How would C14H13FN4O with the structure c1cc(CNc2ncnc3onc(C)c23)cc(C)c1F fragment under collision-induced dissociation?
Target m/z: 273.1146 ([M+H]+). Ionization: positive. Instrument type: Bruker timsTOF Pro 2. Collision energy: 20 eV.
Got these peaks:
109.041 2
123.061 100
138.072 7
150.072 2
163.062 2
232.088 3
244.089 14
273.115 83
